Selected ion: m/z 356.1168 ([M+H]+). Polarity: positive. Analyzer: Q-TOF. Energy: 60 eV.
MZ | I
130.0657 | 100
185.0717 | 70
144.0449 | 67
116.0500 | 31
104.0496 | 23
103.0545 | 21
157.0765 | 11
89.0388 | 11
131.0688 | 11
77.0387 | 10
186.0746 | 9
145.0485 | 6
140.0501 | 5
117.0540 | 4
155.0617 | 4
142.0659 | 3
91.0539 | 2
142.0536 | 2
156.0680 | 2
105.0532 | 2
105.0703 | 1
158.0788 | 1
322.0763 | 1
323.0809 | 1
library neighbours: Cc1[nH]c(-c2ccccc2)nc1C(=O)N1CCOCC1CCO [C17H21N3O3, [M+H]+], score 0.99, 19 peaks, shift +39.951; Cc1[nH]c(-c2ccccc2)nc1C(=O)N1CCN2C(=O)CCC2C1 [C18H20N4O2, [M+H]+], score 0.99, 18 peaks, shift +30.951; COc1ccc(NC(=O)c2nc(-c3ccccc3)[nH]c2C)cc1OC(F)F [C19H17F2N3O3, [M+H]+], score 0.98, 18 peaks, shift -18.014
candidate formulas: C10H20ClFN7O2P (+1.9 ppm), C19H18ClN3O2 (+2.2 ppm), C17H23ClNO3P (-2.5 ppm), C13H18F4N3O2P (+6.3 ppm); 84 CHNOPSFCl formulas within 10 ppm
formula: C19H18ClN3O2
precursor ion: C19H19ClN3O2+
diagnostic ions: 77.0387 = phenyl
smiles: COc1cc(Cl)c(C)cc1NC(=O)c1nc(-c2ccccc2)[nH]c1C
